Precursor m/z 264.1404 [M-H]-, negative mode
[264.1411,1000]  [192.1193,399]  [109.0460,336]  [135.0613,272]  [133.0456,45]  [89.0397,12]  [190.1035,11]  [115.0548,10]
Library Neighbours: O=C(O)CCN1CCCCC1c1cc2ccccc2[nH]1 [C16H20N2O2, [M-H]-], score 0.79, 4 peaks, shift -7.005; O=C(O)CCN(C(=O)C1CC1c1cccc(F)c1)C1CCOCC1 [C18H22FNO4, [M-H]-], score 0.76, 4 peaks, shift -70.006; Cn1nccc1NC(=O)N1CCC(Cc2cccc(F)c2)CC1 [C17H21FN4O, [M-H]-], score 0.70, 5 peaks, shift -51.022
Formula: C15H20FNO2
Fragments: 192.1193 C12H15FN-; 135.0613 C9H8F-; 133.0456 C9H6F-; 109.0460 C7H6F-
Rdbe: 6
Smiles: O=C(O)CCN1CCC(Cc2cccc(F)c2)CC1
Name: 3-{4-[(3-fluorophenyl)methyl]piperidin-1-yl}propanoic acid
Instrument: Bruker timsTOF Pro 2
Collision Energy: 20/40/60 eV combined
Ccs: 171.3
